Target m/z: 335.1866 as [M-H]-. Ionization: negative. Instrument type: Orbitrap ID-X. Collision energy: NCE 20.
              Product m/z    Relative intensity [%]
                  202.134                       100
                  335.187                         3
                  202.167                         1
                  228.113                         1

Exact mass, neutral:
336.1950
Composition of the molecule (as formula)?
C20H24N4O
Annotated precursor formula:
C20H23N4O-
Annotated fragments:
202.134 C12H16N3-
Proposed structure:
C(NC(=O)NC(c1nc2ccccc2[nH]1)C(C)CC)c1ccccc1
